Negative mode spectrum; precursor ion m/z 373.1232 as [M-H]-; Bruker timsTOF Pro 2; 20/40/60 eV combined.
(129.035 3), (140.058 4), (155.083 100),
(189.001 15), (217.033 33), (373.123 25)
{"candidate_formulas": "C19H22N2O4S (+1.2 ppm), C21H24Cl2N2 (-3.1 ppm), C18H27ClO4S (-3.7 ppm), C11H18F4N6O4 (-5.6 ppm), C10H21F3N8S2 (+5.9 ppm); 115 CHNOPSFCl formulas within 10 ppm", "formula": "C19H22N2O4S", "fragments": "217.033 C12H9O2S-; 189.001 C10H5O2S-; 155.083 C7H11N2O2-", "smiles": "O1CCOc2cc(-c3ccc(C(=O)NC(C)C(=O)NCCC)s3)ccc21"}
